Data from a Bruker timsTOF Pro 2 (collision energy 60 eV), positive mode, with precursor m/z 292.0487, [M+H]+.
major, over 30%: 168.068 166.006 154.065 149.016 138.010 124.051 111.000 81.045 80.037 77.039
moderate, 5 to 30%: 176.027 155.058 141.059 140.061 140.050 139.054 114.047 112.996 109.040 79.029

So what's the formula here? C13H10ClN3O3
Write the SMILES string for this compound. O=C(NC(C(=O)O)c1ccc(Cl)cc1)c1ccnnc1
